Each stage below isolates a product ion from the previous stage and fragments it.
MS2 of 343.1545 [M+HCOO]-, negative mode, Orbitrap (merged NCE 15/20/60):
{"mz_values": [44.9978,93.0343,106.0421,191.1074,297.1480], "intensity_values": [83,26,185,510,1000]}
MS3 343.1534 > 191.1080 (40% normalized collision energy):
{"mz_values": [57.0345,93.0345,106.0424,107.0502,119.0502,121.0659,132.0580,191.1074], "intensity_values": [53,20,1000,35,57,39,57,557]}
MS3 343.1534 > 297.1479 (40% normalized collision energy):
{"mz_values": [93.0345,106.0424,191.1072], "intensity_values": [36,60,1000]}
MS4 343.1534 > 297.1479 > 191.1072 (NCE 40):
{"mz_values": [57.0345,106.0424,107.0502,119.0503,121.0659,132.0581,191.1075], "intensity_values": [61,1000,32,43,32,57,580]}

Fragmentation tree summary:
C20H23O5- -(C8H8O3)-> C12H15O2-
C20H23O5- -(CH2O2)-> C19H21O3- -(C7H6O)-> C12H15O2-
1. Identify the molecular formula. C19H22O3
2. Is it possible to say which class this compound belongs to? Phenylpropanoids and polyketides > Diarylheptanoids > Linear diarylheptanoids
3. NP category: Shikimates and Phenylpropanoids / Diarylheptanoids / Linear diarylheptanoids
4. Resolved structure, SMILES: O=C(CCCCc1ccc(O)cc1)CCc1ccc(O)cc1
5. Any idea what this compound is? Acerogenin G
6. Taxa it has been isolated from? Parthenocissus tricuspidata, Curcuma kwangsiensis, Acer maximowiczianum
